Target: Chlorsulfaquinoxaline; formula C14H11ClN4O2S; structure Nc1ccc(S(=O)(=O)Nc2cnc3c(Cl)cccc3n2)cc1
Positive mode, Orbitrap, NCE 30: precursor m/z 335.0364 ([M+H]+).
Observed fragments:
- abundant, over 30%: 108.0443; 156.0113 [C6H6NO2S+]
- less abundant, 5 to 30%: 92.0494 [C6H6N+]; 180.0323 [C8H7ClN3+]
- low abundance, up to 5%: 94.0650 [C6H8N+]; 110.0599; 259.9893
